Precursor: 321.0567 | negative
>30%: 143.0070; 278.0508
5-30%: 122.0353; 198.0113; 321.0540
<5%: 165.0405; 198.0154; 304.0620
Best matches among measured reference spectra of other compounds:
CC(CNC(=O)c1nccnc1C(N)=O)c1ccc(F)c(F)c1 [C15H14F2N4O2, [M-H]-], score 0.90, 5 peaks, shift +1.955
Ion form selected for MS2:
[M-H]-
Monoisotopic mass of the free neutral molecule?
322.0633
Composition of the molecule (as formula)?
C14H12ClFN4O2
Can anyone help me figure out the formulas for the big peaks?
278.0508 C13H10ClFN3O-; 165.0405 C6H5N4O2-; 143.0070 C7H5ClF-; 122.0353 C5H4N3O-
Canonical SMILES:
n1ccnc(C(=O)NCCc2ccc(F)cc2Cl)c1C(N)=O
Name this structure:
N2-[2-(2-chloro-4-fluorophenyl)ethyl]pyrazine-2,3-dicarboxamide
MS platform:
Bruker timsTOF Pro 2
Collision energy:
20 eV
CCS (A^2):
170.3
